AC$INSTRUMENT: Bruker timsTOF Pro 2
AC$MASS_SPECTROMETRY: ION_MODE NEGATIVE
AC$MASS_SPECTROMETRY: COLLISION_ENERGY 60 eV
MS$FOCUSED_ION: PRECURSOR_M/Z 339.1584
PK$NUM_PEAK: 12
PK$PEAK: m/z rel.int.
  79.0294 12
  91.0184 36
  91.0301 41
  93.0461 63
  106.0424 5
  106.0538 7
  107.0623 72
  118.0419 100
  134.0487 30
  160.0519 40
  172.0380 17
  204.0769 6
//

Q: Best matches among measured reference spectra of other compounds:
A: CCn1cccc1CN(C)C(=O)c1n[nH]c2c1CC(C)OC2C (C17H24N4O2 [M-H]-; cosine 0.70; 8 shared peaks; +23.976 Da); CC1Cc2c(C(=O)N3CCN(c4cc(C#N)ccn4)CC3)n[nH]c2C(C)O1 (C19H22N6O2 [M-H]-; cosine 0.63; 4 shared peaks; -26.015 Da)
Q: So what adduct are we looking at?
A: [M-H]-
Q: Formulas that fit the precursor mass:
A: C22H25FS (-1.2 ppm), C17H20N6O2 (+2.7 ppm), C14H24ClF3N4 (+4.5 ppm), C18H29O2PS (+9.1 ppm), C11H25ClN6O4 (+9.1 ppm); 49 CHNOPSFCl formulas within 10 ppm
Q: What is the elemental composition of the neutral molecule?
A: C17H20N6O2
Q: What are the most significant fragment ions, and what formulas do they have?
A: 204.0769 C10H10N3O2-; 160.0519 C8H6N3O-; 118.0419 C6H4N3-; 107.0623 C6H7N2-; 106.0538 C6H6N2-; 93.0461 C5H5N2-; 91.0301 C5H3N2-; 79.0294 C4H3N2-
Q: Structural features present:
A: amide; pyridine; pyrazole
Q: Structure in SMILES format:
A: CC1Cc2c(C(=O)N(C)Cc3nnc4ccccn34)n[nH]c2C(C)O1
